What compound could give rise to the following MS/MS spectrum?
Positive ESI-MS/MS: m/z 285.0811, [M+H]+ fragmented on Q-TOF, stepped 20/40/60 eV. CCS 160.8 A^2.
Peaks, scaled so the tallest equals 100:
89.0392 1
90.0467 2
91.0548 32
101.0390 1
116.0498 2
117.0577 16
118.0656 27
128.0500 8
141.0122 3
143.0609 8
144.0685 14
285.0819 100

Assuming [M+H]+, subtracting the adduct gives 285.0811 - 1.0073 = 284.0738 Da for the neutral.
39 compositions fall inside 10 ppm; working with C14H12N4OS (+2.3 ppm; RDBE 11).
Taking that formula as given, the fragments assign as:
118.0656 C8H8N+, loss of C6H5N3OS
117.0577 C8H7N+, loss of C6H6N3OS
91.0548 C7H7+, loss of C7H6N4OS; benzyl/tropylium
The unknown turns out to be 2-(2,3-dihydro-1H-indol-1-yl)-7-methyl-5H-[1,3,4]thiadiazolo[3,2-a]pyrimidin-5-one; its formula is C14H12N4OS and its SMILES is Cc1cc(=O)n2nc(N3CCc4ccccc43)sc2n1.
